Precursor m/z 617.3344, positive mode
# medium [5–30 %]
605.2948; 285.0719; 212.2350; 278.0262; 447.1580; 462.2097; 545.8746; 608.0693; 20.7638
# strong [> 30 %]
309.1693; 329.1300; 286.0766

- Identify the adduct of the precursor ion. [2M+H]+
- Give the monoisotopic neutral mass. 308.1637
- Which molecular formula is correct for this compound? C18H20N4O
- Present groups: amide; benzene ring; indole; pyrrolidine; pyrazole
- Any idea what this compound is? 6-{3-[(1-methyl-1H-pyrazol-4-yl)methyl]pyrrolidine-1-carbonyl}-1H-indole
- Report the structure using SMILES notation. Cn1cc(CC2CCN(C(=O)c3ccc4cc[nH]c4c3)C2)cn1
- Instrument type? Bruker timsTOF Pro 2
- Collision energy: 20 eV
- Collision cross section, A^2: 231.4
